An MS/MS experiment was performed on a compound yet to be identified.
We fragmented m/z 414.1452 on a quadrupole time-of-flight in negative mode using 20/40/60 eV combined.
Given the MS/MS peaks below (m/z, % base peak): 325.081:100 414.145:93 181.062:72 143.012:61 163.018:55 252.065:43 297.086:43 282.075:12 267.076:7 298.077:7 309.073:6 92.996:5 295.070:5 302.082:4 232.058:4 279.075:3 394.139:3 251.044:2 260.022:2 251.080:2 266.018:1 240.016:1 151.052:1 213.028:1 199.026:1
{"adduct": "[M-H]-", "neutral_mass": "415.1519", "fragments": "394.139 C19H19F3N3O3-; 295.070 C14H10F3N2O2-; 282.075 C14H11F3NO2-; 163.018 C7H3F4-; 143.012 C7H2F3-", "neutral_losses": "FH (hydrogen fluoride) to 394.139", "formula": "C19H21F4N3O3", "groups": "amide; benzene ring; trifluoromethyl; aryl fluoride", "smiles": "CC(C)c1noc(C(NC(=O)c2cc(C(F)(F)F)ccc2F)C2CCOCC2)n1"}
